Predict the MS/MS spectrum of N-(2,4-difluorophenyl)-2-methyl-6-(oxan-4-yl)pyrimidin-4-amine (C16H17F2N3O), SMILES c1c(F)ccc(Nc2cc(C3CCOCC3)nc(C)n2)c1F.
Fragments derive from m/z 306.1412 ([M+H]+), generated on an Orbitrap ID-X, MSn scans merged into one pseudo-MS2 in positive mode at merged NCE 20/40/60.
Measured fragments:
79.0416 8
80.0494 37
93.0572 4
105.0447 3
108.0806 10
110.0600 3
120.0682 4
219.0729 6
231.0729 3
247.1041 2
248.0992 3
259.0916 14
260.0994 38
261.1073 4
272.0996 5
273.1074 7
274.1153 4
276.1308 17
288.1310 10
306.1414 100
